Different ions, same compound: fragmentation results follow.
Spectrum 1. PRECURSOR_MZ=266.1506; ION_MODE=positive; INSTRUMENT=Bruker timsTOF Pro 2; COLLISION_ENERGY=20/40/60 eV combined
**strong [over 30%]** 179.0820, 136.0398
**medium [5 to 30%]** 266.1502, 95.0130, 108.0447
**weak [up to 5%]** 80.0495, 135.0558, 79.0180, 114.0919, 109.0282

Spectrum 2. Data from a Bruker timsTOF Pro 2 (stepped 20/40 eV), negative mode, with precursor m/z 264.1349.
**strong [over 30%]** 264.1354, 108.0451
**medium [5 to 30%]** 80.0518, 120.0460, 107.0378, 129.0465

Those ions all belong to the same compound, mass 265.1433 from 266.1506 as [M+H]+, 265.1422 from 264.1349 as [M-H]-.
Formula	C13H19N3O3
Fragments	from the [M-H]- precursor, 120.0460 C7H6NO-, 108.0451 C6H6NO-, 107.0378 C6H5NO-, 80.0518 C5H6N-
Smiles	C(CN1CCOCC1)NC(=O)c1ccc(=O)n(C)c1
